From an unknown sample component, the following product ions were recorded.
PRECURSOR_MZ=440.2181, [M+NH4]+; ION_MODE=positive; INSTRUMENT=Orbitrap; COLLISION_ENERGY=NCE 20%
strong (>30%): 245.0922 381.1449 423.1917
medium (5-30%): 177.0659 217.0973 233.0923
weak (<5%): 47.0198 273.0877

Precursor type [M+NH4]+; M(neutral) = 440.2181 - 18.0338 = 422.1843 Da.
Exam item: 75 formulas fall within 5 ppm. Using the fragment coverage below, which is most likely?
C24H26N2O5 +0.2 ppm, 99%
C22H28F2N2O2S +0.8 ppm, 98%
C17H26N8O3S -1.4 ppm, 99%
Coverage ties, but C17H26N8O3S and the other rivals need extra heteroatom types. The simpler C24H26N2O5 is right (+0.2 ppm; RDBE 13).
Going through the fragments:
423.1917 C24H27N2O5+, loss of ammonia from the adduct (H3N)
381.1449 C21H21N2O5+, loss of C3H9N
245.0922 C13H13N2O3+, loss of C11H17NO2
233.0923 C12H13N2O3+, loss of C12H17NO2
217.0973 C12H13N2O2+, loss of C12H17NO3
177.0659 C9H9N2O2+, loss of C15H21NO3
Candidate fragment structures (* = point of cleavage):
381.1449 *c1ccc(C)cc1OCC(=O)Nc1cc(NC(=O)c2ccco2)ccc1OC
245.0922 *CC(=O)Nc1cc(NC(=O)c2ccco2)ccc1*
233.0923 *Nc1cc(NC(=O)c2ccco2)ccc1OC
177.0659 *CC(=O)Nc1cc(N*)ccc1OC
So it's COc1ccc(NC(=O)c2ccco2)cc1NC(=O)COc1cc(C)ccc1C(C)C, which fits C24H26N2O5.
